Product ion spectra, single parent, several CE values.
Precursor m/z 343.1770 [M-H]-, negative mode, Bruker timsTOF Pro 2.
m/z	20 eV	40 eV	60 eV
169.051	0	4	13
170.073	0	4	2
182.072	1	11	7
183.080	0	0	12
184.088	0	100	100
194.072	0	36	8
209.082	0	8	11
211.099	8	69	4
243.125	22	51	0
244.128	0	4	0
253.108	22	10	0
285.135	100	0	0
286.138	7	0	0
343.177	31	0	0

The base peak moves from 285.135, C15H17N4O2-, at the lowest energy to 184.088, C11H10N3-, at the highest.
What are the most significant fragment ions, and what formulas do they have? 285.135 C15H17N4O2-, 253.108 C14H13N4O-, 243.125 C13H15N4O-, 211.099 C12H11N4-, 209.082 C12H9N4-, 194.072 C12H8N3-, 184.088 C11H10N3-, 182.072 C11H8N3-
Neutral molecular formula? C18H24N4O3
Structure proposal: COC1CC(c2nc(-c3cccnc3)c[nH]2)N(C(=O)CC(C)(C)O)C1
